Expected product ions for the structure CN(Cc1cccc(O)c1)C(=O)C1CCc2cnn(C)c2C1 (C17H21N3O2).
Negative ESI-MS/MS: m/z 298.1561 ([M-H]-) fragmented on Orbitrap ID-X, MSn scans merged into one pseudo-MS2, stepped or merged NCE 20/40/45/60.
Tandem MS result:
s (30-100%): [298.1560 [C17H20N3O2-] 192.1142 [C10H14N3O-] 107.0504 [C7H7O-]]
m (5-30%): [136.0767 [C8H10NO-] 106.0425 [C7H6O-] 92.0268 [C6H4O-] 84.0454 [C4H6NO-] 80.0505 [C5H6N-]]
w (0-5%): [190.0986 [C10H12N3O-] 108.0218 65.0270 [C4H3N-]]
